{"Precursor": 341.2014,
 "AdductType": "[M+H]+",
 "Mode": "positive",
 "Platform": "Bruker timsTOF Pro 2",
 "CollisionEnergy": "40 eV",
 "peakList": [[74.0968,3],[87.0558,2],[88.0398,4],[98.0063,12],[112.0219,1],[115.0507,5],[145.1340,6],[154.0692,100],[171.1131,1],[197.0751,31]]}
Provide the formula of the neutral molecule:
C16H28N4O2S
Compound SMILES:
CCC(C)NC(=O)C(C)NC(=O)NCc1csc(C(C)(C)C)n1
